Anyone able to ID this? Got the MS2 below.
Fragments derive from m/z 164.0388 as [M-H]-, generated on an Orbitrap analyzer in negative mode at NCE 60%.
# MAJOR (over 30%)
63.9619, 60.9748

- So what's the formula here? C5H11NO3S
- Structure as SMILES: C[S+]([O-])CCC(N)C(=O)O
- Organism(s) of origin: Bombyx mori
